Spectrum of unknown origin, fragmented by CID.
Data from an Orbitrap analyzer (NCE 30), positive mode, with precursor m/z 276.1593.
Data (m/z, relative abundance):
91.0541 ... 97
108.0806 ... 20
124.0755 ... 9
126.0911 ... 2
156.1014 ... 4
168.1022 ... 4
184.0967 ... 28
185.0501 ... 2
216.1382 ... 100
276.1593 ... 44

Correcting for [M+H]+, the parent compound comes out at 276.1593 - 1.0073 = 275.1520 Da.
Tolerance 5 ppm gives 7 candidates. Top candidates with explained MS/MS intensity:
C14H23F2NS +0.4 ppm, 54%
C16H21NO3 -0.4 ppm, 99%
C9H21N7OS -2.9 ppm, 50%
C10H22N5O2P +3.3 ppm, 89%
Top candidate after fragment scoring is C16H21NO3 at -0.4 ppm with RDBE 7.
How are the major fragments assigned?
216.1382 C14H18NO+, loss of C2H4O2
184.0967 C9H14NO3+, loss of toluene (C7H8)
168.1022 C9H14NO2+, loss of C7H8O
156.1014 C8H14NO2+, loss of C8H8O
124.0755 C7H10NO+, loss of C9H12O2
108.0806 C7H10N+, loss of C9H12O3
91.0541 C7H7+, loss of C9H15NO3; benzyl/tropylium
These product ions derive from COC(=O)C12CCCN1CC(OCc1ccccc1)C2, molecular formula C16H21NO3.
